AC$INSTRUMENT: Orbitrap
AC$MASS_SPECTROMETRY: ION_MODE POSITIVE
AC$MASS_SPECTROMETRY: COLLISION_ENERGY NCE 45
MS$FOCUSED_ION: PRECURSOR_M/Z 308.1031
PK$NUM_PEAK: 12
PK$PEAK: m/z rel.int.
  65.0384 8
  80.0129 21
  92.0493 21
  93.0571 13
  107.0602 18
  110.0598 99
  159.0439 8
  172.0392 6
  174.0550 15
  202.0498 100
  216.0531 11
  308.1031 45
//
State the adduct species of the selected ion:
[M+H]+
Formulas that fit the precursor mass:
C17H13N3O3 (+0.4 ppm), C13H17F3NO2P (+3.0 ppm), C15H18NO4P (-5.0 ppm); 23 CHNOPSFCl formulas within 5 ppm
Predicted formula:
C17H13N3O3
Deduce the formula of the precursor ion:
C17H14N3O3+
Which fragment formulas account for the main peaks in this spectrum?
216.0531 C11H8N2O3+, 93.0571 C6H7N+, 92.0493 C6H6N+, 80.0129 C4H2NO+, 65.0384 C5H5+
Assigned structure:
O=c1ccc(-c2ccc3c(c2)OCO3)nn1Cc1cccnc1
